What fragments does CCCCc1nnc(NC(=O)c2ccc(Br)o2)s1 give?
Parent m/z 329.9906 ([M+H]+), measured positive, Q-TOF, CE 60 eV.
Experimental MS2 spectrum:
major (over 30%): m/z 116.9337 [C3H2Br+], 172.9239 [C5H2BrO2+]
moderate (5 to 30%): m/z 66.0099, 144.9287 [C4H2BrO+]
minor (up to 5%): m/z 94.0050, 162.9529
Ion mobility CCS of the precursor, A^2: 167.2
